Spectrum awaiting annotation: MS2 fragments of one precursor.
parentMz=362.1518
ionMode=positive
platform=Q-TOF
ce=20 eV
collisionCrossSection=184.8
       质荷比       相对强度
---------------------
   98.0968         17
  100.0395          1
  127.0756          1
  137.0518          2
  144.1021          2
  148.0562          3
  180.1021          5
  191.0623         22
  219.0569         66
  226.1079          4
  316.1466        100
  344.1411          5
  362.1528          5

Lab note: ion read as [M+H]+, so M = 362.1518 - 1.0073 = 361.1445 Da.
Taking C18H20FN3O4 from the 78 candidates at 10 ppm (+2.0 ppm error, RDBE 10).
Product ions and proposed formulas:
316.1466 C17H19FN3O2+, loss of formic acid (or H2O + CO) (CH2O2)
219.0569 C11H8FN2O2+, loss of C7H13NO2
191.0623 C10H8FN2O+, loss of C8H13NO3
180.1021 C10H14NO2+, loss of C8H7FN2O2
98.0968 C6H12N+, loss of C12H9FN2O4
Bond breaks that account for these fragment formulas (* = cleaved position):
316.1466 *C1(NC(=O)CCc2nc(-c3ccc(F)cc3)no2)CCCCC1
219.0569 *C(=O)CCc1nc(-c2ccc(F)cc2)no1
191.0623 *CCc1nc(-c2ccc(F)cc2)no1
180.1021 *CCC(=O)NC1(C(*)=O)CCCCC1
Note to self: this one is O=C(CCc1nc(-c2ccc(F)cc2)no1)NC1(C(=O)O)CCCCC1, C18H20FN3O4.
